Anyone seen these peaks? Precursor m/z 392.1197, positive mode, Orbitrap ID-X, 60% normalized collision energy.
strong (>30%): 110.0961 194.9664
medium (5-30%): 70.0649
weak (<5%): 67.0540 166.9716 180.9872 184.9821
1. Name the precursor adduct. [M+H]+
2. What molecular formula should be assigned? C19H22ClN3O2S
3. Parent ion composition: C19H23ClN3O2S+
4. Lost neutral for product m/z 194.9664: C10H19N3O
5. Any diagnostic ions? 70.0649 = pyrrolinium (proline/pyrrolidine immonium)
6. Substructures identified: amide; tertiary amine; benzene ring; piperidine; pyrrolidine; thiophene; aryl chloride
7. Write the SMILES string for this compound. NC(=O)C1CCCN1C1CCN(C(=O)c2cc3c(Cl)cccc3s2)CC1
8. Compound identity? 1-[1-(4-chloro-1-benzothiophene-2-carbonyl)piperidin-4-yl]pyrrolidine-2-carboxamide
